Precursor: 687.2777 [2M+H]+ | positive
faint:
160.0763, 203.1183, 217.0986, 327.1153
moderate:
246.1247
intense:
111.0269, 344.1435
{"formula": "C18H21N3O2S", "precursor_ion": "C36H43N6O4S2+", "rdbe": "10", "smiles": "Cc1csc(CNC(=O)N2CC3CC(C2)c2cccc(=O)n2C3)c1", "instrument": "Bruker timsTOF Pro 2", "collision_energy": "20/40/60 eV combined", "ccs": "245.8"}
